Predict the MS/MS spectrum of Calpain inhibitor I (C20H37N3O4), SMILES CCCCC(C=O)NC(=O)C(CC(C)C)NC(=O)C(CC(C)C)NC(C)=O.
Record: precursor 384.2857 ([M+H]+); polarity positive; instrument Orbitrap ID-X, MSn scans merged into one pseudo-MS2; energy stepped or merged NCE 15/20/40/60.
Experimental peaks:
[44.050, 15.7] C2H6N+, [86.096, 100.0] C5H12N+, [116.107, 6.3] C6H14NO+, [128.107, 6.5] C7H14NO+, [142.123, 4.7] C8H16NO+, [156.102, 4.3] C8H14NO2+, [227.212, 3.9] C13H27N2O+, [229.191, 53.0] C12H25N2O2+, [269.186, 19.3] C14H25N2O3+
